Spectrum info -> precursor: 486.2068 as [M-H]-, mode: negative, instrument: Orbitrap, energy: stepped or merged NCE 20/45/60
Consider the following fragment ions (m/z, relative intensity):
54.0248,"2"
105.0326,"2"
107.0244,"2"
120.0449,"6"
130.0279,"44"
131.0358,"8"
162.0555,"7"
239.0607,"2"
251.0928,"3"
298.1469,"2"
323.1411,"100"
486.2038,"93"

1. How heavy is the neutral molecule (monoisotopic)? 487.2132
2. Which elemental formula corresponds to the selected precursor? C26H25FN7O2-
3. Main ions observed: 323.1411 C17H16FN6-, 162.0555 C9H8NO2-, 131.0358 C6H3N4-
4. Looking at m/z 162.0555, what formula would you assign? C9H8NO2-
5. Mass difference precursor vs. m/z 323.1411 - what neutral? C9H9NO2
6. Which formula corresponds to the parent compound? C26H26FN7O2
7. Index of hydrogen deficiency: 17
8. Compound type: Organoheterocyclic compounds > Diazinanes > Piperazines
9. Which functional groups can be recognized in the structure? amide; tertiary amine; aniline nitrogen; benzene ring; piperazine; pyrimidine; aryl fluoride
10. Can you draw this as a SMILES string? c1(N2CCN(C)CC2)ccc(Nc2nc(Oc3cccc(NC(=O)C=C)c3)c3cc[nH]c3n2)cc1F
11. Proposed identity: Avitinib
